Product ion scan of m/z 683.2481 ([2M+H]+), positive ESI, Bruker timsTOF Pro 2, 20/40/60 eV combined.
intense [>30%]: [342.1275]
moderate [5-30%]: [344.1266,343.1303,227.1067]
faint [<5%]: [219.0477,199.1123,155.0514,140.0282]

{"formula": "C18H19N3O2S", "groups": "thioether, benzene ring", "smiles": "o1c(=O)cc(CSc2nnc(C)n2CC=C)c2cc(C)c(C)cc12"}
